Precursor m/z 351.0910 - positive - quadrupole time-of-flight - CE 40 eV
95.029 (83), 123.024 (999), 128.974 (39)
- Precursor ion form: [M+H]+
- Formula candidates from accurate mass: C17H16ClFN2O3 (+1.1 ppm), C10H18F4N4OS2 (-6.0 ppm), C18H11FN4O3 (+6.3 ppm), C12H14ClF3N6O (-9.3 ppm); 114 CHNOPSFCl formulas within 10 ppm
- Best-fit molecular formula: C17H16ClFN2O3
- SMILES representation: c1ccc(C(=O)N2CCCN(C(=O)c3ccc(Cl)o3)CC2)c(F)c1
